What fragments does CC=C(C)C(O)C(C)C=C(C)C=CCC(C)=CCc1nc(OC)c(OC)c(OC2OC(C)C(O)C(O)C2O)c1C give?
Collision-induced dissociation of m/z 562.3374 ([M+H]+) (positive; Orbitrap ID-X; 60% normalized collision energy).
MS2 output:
strong (>30%): 85.065 [C5H9O+] 95.085 [C7H11+] 168.066 [C8H10NO3+] 182.082 [C9H12NO3+] 208.097 [C11H14NO3+]
medium (5-30%): 57.070 [C4H9+] 67.054 [C5H7+] 93.070 [C7H9+] 107.085 [C8H11+] 119.086 [C9H11+] 167.058 [C8H9NO3+] 183.089 [C9H13NO3+] 206.081 [C11H12NO3+] 209.105 [C11H15NO3+] 222.113 [C12H16NO3+] 236.129 [C13H18NO3+]
